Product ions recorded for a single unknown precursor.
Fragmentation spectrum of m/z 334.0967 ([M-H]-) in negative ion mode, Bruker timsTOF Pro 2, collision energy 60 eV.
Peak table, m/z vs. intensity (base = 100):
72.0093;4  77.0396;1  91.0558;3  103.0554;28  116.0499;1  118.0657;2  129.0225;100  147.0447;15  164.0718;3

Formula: C16H18ClN3O3
Groups: carboxylic acid, amide, benzene ring, pyrazole, aryl chloride
Smiles: OC(=O)C(Cc1ccccc1)NC(=O)Cn1nc(C)c(Cl)c1C
